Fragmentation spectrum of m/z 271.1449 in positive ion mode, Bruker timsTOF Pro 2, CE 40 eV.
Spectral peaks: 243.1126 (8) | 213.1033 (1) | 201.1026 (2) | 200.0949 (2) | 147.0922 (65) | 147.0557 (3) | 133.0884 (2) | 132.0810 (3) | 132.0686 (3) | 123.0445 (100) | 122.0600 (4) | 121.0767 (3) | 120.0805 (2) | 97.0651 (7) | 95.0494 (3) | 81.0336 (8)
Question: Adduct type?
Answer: [M+H]+
Question: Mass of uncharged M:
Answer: 270.1368
Question: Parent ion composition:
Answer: C16H19N2O2+
Question: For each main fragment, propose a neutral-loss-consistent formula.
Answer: 147.0922 C9H11N2+; 123.0445 C7H7O2+; 81.0336 C5H5O+
Question: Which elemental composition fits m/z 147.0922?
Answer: C9H11N2+
Question: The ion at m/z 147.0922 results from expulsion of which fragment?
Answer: C7H8O2
Question: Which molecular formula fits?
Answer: C16H18N2O2
Question: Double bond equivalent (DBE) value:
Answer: 9
Question: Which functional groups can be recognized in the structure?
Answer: amide; aniline nitrogen; benzene ring; furan
Question: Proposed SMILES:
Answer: N1CCCc2cc(NC(=O)c3cc(C)oc3C)ccc21
